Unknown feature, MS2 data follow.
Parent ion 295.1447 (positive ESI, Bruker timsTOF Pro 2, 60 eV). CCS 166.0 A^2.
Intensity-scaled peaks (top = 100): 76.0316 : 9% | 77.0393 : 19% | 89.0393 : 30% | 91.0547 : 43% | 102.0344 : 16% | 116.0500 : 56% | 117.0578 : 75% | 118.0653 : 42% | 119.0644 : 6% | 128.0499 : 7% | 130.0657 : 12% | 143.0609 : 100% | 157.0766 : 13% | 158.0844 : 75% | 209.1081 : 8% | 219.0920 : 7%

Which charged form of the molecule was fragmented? [M+H]+
Uncharged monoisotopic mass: 294.1368
What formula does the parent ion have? C18H19N2O2+
What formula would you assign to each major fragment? 158.0844 C10H10N2+; 143.0609 C9H7N2+; 91.0547 C7H7+
Assigned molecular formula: C18H18N2O2
Ring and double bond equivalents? 11
Which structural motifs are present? benzene ring, pyrimidine
Candidate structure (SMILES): CCOc1ccccc1OCc1nc(C)c2ccccc2n1
